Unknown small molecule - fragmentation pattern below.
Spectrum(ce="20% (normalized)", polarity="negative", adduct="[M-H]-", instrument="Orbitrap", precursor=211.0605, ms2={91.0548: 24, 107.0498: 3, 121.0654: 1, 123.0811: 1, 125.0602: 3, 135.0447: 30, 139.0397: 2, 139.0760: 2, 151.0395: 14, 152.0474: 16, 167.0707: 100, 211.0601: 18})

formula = C10H12O5
groups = carboxylic acid; methoxy
smiles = COc1cc(C(C)CC(=O)O)oc(=O)c1
